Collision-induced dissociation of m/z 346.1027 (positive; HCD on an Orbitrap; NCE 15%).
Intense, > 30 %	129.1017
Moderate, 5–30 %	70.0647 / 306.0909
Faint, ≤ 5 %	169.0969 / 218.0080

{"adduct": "[M+H]+", "formula": "C14H17F2N3O3S", "precursor_ion": "C14H18F2N3O3S+", "diagnostic_ions": "70.0647 = pyrrolinium (proline/pyrrolidine immonium)", "rdbe": "7", "smiles": "CNC(=O)C1CCCN1C(=O)CNC(=O)c1ccsc1C(F)F"}
